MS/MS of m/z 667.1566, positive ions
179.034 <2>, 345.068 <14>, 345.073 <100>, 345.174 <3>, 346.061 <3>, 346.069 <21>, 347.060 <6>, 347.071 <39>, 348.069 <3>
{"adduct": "[2M+Na]+", "formula": "C14H15ClN4O3", "precursor_ion": "C28H30Cl2N8NaO6+", "instrument": "Bruker timsTOF Pro 2", "collision_energy": "60 eV", "ccs": "239.3"}
